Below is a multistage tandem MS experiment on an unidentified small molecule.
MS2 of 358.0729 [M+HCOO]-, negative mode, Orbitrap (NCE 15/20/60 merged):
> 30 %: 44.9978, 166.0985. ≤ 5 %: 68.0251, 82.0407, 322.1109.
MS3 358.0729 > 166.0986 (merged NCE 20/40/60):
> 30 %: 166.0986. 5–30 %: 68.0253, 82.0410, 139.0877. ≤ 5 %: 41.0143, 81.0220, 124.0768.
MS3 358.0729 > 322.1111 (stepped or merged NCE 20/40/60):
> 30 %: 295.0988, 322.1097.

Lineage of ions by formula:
C15H18Cl2N3O3- -(C7H6Cl2O2)-> C8H12N3O-
Formula	C14H17Cl2N3O
Smiles	c1(Cl)cc(Cl)ccc1C(O)(CCCC)Cn1cncn1
Name	Hexaconazole
